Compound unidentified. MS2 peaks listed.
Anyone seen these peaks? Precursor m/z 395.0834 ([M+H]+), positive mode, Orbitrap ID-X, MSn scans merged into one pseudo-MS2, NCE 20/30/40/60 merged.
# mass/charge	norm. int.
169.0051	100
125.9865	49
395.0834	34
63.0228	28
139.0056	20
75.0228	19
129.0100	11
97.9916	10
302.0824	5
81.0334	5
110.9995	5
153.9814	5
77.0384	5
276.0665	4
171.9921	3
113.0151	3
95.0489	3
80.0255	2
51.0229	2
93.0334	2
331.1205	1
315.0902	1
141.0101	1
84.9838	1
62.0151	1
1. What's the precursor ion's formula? C18H20ClN2O4S+
2. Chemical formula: C18H19ClN2O4S
3. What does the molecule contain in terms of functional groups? amide, methoxy, aniline nitrogen, sulfonamide, benzene ring, aryl chloride
4. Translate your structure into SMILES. c1cc(N2CCCCS2(=O)=O)ccc1NC(=O)c1cc(Cl)ccc1OC
